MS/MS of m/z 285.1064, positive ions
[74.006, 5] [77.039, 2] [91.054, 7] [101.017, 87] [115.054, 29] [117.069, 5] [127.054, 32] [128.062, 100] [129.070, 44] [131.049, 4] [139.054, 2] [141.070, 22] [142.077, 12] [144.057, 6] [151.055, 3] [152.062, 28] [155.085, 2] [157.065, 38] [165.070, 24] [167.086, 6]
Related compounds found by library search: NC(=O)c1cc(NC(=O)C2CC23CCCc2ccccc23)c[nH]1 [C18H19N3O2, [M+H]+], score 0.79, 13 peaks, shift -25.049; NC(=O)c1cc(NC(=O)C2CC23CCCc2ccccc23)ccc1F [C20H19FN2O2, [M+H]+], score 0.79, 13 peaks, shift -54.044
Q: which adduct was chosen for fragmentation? [M+H]+
Uncharged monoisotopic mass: 284.0983
Chemical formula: C16H16N2OS
Assigned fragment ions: 129.070 C10H9+; 128.062 C10H8+; 101.017 C3H5N2S+
Q: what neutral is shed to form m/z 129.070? C6H8N2OS
Motif-indicating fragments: 91.054 = benzyl/tropylium
Top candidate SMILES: O=C(Nc1nccs1)C1CC12CCCc1ccccc12
Which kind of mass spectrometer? Bruker timsTOF Pro 2
Energy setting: 60 eV
CCS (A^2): 160.3
